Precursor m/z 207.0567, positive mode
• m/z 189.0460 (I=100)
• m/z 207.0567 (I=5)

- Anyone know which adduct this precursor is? [M+H]+
- Possible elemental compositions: C11H11O2P (-1.2 ppm), C10H7FN2O2 (+1.3 ppm), C5H10F4N2S (-3.2 ppm), C7H8F2N2O3 (-4.2 ppm), C7H11ClF4 (+4.3 ppm); 6 CHNOPSFCl formulas within 5 ppm
- From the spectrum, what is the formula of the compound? C10H7FN2O2
- Main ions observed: 189.0460 C10H6FN2O+
- Structure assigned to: 5-FLUORO-2-(1H-PYRAZOL-1-YL)BENZOIC ACID
- Structural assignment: O=C(O)c1cc(F)ccc1-n1cccn1
- MS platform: Orbitrap ID-X
- Collision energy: NCE 20
